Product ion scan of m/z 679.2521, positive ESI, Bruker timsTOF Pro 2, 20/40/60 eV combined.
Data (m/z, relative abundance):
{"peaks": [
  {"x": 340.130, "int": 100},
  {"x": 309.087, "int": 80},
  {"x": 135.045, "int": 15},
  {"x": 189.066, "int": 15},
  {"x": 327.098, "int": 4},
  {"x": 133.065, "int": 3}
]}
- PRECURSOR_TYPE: [2M+H]+
- Chemical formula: C18H17N3O4
- For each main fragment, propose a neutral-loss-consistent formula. 340.130 C18H18N3O4+, 309.087 C17H13N2O4+, 135.045 C8H7O2+
- Structure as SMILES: CNC(=O)c1cccc(OCc2nnc(-c3ccc(OC)cc3)o2)c1
